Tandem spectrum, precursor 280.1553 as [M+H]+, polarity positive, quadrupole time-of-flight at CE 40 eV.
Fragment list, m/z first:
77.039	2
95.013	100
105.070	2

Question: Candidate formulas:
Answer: C12H22FNO5 (-0.6 ppm), C15H21NO4 (+3.5 ppm), C15H22ClN3 (-7.9 ppm), C12H25NO4S (-8.6 ppm); 15 CHNOPSFCl formulas within 10 ppm
Question: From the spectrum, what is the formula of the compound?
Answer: C15H21NO4
Question: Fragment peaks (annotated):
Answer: 95.013 C5H3O2+
Question: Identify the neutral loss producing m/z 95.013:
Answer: C10H19NO2
Question: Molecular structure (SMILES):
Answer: CCOC1CC(O)C12CCN(C(=O)c1ccco1)CC2
